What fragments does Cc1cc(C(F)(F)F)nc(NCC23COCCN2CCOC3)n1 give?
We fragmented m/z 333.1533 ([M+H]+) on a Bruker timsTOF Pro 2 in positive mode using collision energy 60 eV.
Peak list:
70.066 [586] (C4H8N+) / 72.082 [130] (C4H10N+) / 82.066 [54] (C5H8N+) / 84.081 [48] (C5H10N+) / 96.081 [111] (C6H10N+) / 98.061 [79] (C5H8NO+) / 100.076 [999] (C5H10NO+) / 112.076 [179] (C6H10NO+) / 126.092 [79] (C7H12NO+) / 128.071 [49] (C6H10NO2+) / 142.087 [160] (C7H12NO2+) / 156.102 [508] (C8H14NO2+)
